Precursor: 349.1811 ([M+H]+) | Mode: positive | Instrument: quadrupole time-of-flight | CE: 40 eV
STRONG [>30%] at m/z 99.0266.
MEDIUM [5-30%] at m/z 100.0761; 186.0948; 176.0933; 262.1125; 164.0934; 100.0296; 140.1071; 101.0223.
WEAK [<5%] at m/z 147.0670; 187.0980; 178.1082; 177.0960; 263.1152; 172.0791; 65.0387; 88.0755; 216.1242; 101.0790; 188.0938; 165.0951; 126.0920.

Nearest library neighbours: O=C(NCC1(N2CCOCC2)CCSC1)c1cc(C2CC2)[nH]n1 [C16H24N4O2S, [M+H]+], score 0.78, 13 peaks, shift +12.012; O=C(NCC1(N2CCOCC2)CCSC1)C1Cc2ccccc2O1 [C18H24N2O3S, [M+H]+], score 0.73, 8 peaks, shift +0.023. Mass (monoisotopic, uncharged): 348.1732. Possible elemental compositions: C11H27F2N4O4P (+0.1 ppm), C16H24N6OS (+1.7 ppm), C21H21FN4 (-3.5 ppm), C13H20N10O2 (-9.3 ppm); 48 CHNOPSFCl formulas within 10 ppm. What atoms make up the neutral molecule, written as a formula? C16H24N6OS. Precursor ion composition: C16H25N6OS+. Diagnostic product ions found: 100.0761 = methylene-morpholinium. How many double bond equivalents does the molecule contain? 8. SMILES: Cc1nc(NCC2(N3CCOCC3)CCSC2)c2cnn(C)c2n1.
